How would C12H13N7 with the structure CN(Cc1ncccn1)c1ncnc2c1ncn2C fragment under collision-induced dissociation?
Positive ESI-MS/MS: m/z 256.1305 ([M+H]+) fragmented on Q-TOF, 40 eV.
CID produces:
81.0446 = 6.8%
95.0600 = 5.6%
106.0405 = 7.1%
107.0480 = 20.0%
107.0604 = 6.3%
108.0560 = 13.9%
122.0715 = 11.1%
133.0514 = 22.6%
134.0590 = 48.6%
135.0668 = 66.6%
149.0825 = 21.9%
162.0780 = 17.4%
163.0850 = 12.5%
176.0937 = 100.0%
188.0938 = 4.8%
213.0890 = 17.7%
225.0891 = 4.8%
241.1074 = 4.4%
256.1303 = 11.2%
Ion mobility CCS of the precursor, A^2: 151.0
